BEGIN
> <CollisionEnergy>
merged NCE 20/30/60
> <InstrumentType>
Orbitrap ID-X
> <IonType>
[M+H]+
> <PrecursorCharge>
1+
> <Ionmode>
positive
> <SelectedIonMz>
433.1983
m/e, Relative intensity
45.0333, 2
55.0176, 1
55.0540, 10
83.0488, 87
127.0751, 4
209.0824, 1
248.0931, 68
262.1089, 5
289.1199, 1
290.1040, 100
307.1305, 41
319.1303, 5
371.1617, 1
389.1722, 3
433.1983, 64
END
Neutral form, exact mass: 432.1910. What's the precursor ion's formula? C23H25N6O3+. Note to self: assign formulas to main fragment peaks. 319.1303 C17H15N6O+, 307.1305 C16H15N6O+, 290.1040 C16H12N5O+, 262.1089 C15H12N5+, 248.0931 C14H10N5+, 127.0751 C7H11O2+, 83.0488 C5H7O+, 55.0540 C4H7+. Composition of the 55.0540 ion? C4H7+. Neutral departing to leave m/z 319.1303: C6H10O2. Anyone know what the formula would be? C23H24N6O3. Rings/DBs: 15. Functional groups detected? amide, benzene ring, piperidine, pyrazole. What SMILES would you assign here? n12ccn3c(CCC(=O)N4CCC5(CC4)OCCO5)nnc3c1cc(-c1ccccc1)n2.
